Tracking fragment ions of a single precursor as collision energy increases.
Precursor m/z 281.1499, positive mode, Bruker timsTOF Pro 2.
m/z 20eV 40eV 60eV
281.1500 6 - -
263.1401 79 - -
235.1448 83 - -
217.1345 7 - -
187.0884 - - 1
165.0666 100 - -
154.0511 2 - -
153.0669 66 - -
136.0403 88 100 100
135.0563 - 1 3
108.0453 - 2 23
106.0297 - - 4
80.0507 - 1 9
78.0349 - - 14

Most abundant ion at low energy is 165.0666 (C8H9N2O2+); at high energy it is 136.0403 (C7H6NO2+).
By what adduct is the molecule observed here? [M+H]+
Fragment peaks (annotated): 263.1401 C14H19N2O3+; 235.1448 C13H19N2O2+; 165.0666 C8H9N2O2+; 153.0669 C7H9N2O2+; 136.0403 C7H6NO2+; 108.0453 C6H6NO+; 78.0349 C5H4N+
Best-fit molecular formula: C14H20N2O4
Structure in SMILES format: CCC(CC)(CNC(=O)c1cccn(C)c1=O)C(=O)O
